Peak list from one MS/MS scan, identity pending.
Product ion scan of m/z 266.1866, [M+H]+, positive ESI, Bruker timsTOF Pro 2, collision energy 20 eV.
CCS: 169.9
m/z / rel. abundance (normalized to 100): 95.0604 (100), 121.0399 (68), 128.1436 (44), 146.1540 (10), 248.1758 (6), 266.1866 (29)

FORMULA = C14H23N3O2
GROUPS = alcohol; urea; pyridine
SMILES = CCCC(O)(CCC)CNC(=O)Nc1ccncc1
